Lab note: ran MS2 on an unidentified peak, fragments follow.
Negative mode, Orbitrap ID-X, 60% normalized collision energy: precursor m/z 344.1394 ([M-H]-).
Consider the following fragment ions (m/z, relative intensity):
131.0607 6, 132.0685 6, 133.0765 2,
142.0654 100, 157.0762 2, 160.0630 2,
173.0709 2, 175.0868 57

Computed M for [M-H]-: 344.1394 + 1.0073 = 345.1467
Of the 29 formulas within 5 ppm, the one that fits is C21H19N3O2 (-3.0 ppm, RDBE 14).
Identify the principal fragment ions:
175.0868 C10H11N2O-, loss of C11H7NO
142.0654 C10H8N-, loss of C11H10N2O2
132.0685 C8H8N2-, loss of C13H10NO2
131.0607 C8H7N2-, loss of C13H11NO2
Parts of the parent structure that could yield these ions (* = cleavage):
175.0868 *Nc1ccc2c(c1)CCN2C(C)=O
142.0654 *Nc1cccc2ccccc12
132.0685 *Nc1ccc2c(c1)CCN2*
131.0607 *Nc1ccc2c(c1)CCN2*
Everything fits CC(=O)N1CCc2cc(NC(=O)Nc3cccc4ccccc34)ccc21, a C21H19N3O2 molecule.
